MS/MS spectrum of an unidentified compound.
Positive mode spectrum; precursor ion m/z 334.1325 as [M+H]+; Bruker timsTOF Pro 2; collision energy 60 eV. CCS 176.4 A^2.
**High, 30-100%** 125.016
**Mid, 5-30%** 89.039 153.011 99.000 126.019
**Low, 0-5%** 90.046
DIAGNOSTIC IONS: 125.016 = chlorobenzyl
FORMULA: C17H20ClN3O2
NAME: 1-(3-chloro-2-methylbenzoyl)-3-[(5-methyl-1,2,4-oxadiazol-3-yl)methyl]piperidine
SMILES: Cc1nc(CC2CCCN(C(=O)c3cccc(Cl)c3C)C2)no1
